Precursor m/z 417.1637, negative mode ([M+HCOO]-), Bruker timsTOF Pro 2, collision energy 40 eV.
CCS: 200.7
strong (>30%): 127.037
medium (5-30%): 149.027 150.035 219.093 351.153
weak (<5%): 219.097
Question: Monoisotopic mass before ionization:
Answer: 372.1649
Question: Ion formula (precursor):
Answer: C22H23F2N2O4-
Question: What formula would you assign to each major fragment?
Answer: 127.037 C7H5F2-
Question: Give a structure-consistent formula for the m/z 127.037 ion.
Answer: C7H5F2-
Question: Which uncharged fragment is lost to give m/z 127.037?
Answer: C15H18N2O4
Question: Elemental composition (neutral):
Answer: C21H22F2N2O2
Question: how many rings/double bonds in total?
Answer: 11
Question: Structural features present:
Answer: amide; benzene ring; pyrrolidine; aryl fluoride
Question: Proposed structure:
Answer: O=C(Cc1cccc(F)c1F)NC1CCN(C(=O)CCc2ccccc2)C1
